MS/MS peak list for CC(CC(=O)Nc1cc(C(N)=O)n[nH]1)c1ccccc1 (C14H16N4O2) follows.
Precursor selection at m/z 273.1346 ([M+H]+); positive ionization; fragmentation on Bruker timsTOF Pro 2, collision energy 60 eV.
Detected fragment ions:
# Minor (<5%)
129.0704 / 127.0553 / 82.0406
# Moderate (5-30%)
103.0550 / 77.0394 / 79.0554 / 110.0356 / 91.0551 / 128.0629
# Major (>30%)
105.0707
